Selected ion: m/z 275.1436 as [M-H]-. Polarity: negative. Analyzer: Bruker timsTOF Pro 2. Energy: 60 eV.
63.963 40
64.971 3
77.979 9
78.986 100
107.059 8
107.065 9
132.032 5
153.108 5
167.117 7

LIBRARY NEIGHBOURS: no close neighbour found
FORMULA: C12H24N2O3S
FRAGMENTS: 78.986 CH3O2S-; 77.979 CH2O2S-; 63.963 O2S-
SMILES: CC1CCCNC1CNC(=O)CS(=O)(=O)C(C)C
NAME: N-[(3-methylpiperidin-2-yl)methyl]-2-(propane-2-sulfonyl)acetamide
